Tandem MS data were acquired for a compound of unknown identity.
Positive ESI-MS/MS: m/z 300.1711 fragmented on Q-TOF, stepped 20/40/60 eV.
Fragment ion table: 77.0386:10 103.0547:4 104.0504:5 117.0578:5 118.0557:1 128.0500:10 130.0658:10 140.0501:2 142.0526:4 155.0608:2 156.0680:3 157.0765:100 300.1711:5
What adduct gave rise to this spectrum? [M+H]+. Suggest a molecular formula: C17H21N3O2. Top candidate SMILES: CC1C(C(=O)O)CCCN1Cc1cnn(-c2ccccc2)c1.
